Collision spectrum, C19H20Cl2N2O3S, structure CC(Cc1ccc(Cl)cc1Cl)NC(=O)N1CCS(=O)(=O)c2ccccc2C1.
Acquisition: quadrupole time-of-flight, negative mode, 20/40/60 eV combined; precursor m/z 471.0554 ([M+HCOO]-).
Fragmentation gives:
(130.066 0.04)[C9H8N-] (132.082 0.38)[C9H10N-] (158.977 0.05)[C7H5Cl2-] (196.044 1.00)[C9H10NO2S-] (239.050 0.04)[C10H11N2O3S-] (361.087 0.11) (425.050 0.95)[C19H19Cl2N2O3S-].
Collision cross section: 195.1
